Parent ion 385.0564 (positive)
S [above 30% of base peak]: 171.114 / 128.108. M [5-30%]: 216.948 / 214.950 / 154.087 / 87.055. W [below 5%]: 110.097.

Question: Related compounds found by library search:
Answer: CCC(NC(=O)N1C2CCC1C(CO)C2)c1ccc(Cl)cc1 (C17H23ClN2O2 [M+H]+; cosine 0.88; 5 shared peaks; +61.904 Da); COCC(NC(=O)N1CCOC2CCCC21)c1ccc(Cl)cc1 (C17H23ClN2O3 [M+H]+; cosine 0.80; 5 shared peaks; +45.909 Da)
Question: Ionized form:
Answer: [M+H]+
Question: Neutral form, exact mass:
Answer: 384.0485
Question: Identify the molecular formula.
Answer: C16H18BrFN2O3
Question: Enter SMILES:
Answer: O=C(NC1COc2cc(F)c(Br)cc21)N1CCOCC2(CC2)C1
Question: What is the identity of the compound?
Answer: N-(5-bromo-6-fluoro-2,3-dihydro-1-benzofuran-3-yl)-5-oxa-8-azaspiro[2.6]nonane-8-carboxamide
Question: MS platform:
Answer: Bruker timsTOF Pro 2
Question: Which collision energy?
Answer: 20 eV
Question: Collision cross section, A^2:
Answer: 177.2
